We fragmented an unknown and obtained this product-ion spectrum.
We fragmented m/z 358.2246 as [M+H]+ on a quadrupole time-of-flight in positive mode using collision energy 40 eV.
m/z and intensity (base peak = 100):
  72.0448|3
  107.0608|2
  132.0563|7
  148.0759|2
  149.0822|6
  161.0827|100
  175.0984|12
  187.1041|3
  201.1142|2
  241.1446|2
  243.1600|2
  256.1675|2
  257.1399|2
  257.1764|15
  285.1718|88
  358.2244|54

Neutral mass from [M+H]+: 358.2246 - 1.0073 = 357.2173 Da.
Considering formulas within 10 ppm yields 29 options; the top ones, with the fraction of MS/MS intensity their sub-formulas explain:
C17H32N3O3P -2.3 ppm, 96%
C19H27N5O2 +2.4 ppm, 99%
C18H32ClN3O2 -2.7 ppm, 94%
C18H31NO6 +6.1 ppm, 92%
Best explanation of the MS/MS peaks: C19H27N5O2 (+2.4 ppm, RDBE 9).
Reading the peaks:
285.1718 C16H21N4O+, loss of C3H7NO
257.1764 C15H21N4+, loss of C4H7NO2
175.0984 C9H11N4+, loss of C10H17NO2
161.0827 C8H9N4+, loss of C11H19NO2
149.0822 C7H9N4+, loss of C12H19NO2
132.0563 C7H6N3+, loss of C12H22N2O2
Substructure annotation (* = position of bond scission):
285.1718 *C1CCC(C2CCN(c3nc(C)nc4[nH]ccc34)CC2)O1
257.1764 *CCC(*)C1CCN(c2nc(C)nc3[nH]ccc23)CC1
149.0822 *N(*)c1nc(C)nc2[nH]ccc12
132.0563 *c1nc(C)nc2[nH]ccc12
Structure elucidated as Cc1nc(N2CCC(C3CCC(C(=O)N(C)C)O3)CC2)c2cc[nH]c2n1; its formula is C19H27N5O2.
